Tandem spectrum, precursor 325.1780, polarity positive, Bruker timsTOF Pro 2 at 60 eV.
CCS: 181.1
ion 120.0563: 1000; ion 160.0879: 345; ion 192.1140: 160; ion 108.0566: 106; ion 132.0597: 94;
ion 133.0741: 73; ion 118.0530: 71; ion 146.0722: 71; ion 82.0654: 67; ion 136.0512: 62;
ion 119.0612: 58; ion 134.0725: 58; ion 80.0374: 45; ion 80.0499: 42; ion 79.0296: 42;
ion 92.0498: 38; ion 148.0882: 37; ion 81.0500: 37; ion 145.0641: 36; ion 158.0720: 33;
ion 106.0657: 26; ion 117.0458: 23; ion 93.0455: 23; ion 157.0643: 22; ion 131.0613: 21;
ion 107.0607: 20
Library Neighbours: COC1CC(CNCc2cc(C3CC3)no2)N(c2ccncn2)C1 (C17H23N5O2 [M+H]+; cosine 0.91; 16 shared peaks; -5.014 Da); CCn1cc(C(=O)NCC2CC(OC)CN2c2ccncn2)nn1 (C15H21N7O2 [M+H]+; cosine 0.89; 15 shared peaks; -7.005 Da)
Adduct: [M+H]+
Neutral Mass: 324.1699
Formula: C17H20N6O
Fragments: 192.1140 C10H14N3O+, 160.0879 C9H10N3+, 120.0563 C6H6N3+
Smiles: COC1CC(CNc2cc(C)nc(C#N)c2)N(c2ccncn2)C1
